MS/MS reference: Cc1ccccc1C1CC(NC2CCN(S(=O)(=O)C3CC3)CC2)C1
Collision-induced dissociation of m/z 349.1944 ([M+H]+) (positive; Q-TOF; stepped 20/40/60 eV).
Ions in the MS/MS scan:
n;m/e;height;label
1;91.054;14;C7H7+
2;105.070;41;C8H9+
3;117.070;21;C9H9+
4;130.078;31;C10H10+
5;134.028;16;C4H8NO2S+
6;145.102;82;C11H13+
7;349.195;100;C19H29N2O2S+
Ion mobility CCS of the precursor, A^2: 182.1
